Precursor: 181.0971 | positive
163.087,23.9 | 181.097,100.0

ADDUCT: [M+H]+
FORMULA: C9H12N2O2
FRAGMENTS: 163.087 C9H11N2O+
SMILES: C1CCCCc2c(C(=O)O)n[nH]c21
INSTRUMENT: Orbitrap ID-X
COLLISION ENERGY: NCE 20%
